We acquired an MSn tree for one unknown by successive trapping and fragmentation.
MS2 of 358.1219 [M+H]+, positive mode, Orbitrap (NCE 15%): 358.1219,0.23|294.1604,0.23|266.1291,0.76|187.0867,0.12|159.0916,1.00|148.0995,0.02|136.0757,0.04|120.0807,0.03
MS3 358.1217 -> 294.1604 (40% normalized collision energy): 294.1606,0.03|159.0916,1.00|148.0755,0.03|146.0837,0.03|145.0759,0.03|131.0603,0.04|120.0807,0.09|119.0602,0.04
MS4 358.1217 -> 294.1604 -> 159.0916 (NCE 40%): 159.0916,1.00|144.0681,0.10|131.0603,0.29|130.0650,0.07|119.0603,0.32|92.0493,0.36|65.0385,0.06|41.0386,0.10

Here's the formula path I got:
C18H20N3O3S+ -(O2S)-> C18H20N3O+ -(C8H9NO)-> C10H11N2+
MolecularFormula: C18H19N3O3S. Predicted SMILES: CN(C(=O)CN1c2ccccc2N(C2CC2)S1(=O)=O)c1ccccc1. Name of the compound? 2-(3-cyclopropyl-2,2-dioxo-1,3-dihydro-2lambda6,1,3-benzothiadiazol-1-yl)-N-methyl-N-phenylacetamide.
